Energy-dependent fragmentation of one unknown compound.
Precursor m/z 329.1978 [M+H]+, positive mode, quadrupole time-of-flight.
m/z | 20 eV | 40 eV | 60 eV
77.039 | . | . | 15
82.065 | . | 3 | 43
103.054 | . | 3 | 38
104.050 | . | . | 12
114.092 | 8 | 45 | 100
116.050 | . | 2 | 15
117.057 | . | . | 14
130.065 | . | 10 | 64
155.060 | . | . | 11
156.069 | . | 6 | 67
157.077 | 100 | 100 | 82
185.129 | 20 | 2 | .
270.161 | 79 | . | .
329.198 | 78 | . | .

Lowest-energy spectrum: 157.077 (C10H9N2+) on top. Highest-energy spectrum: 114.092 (C6H12NO+) on top.
{"formula": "C18H24N4O2", "smiles": "CNC(=O)C1(COC)CCCN1Cc1nccn1-c1ccccc1"}
